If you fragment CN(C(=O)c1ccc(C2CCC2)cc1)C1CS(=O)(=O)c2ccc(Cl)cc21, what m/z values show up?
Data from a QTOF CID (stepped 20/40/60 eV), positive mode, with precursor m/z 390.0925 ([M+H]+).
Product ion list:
77.039 4
103.055 16
131.050 73
159.081 100
Ion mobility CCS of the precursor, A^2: 195.4
